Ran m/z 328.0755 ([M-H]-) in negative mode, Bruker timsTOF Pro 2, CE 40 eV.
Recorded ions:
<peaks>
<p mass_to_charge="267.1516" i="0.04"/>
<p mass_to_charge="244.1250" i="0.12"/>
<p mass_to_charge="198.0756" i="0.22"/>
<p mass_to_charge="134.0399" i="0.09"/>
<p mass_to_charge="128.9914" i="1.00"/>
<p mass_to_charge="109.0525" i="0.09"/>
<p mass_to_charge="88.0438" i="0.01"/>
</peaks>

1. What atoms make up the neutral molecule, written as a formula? C15H17ClFNO4
2. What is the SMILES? O=C(NCC(C(=O)O)C1CCOCC1)c1c(F)cccc1Cl
3. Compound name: 3-[(2-chloro-6-fluorophenyl)formamido]-2-(oxan-4-yl)propanoic acid
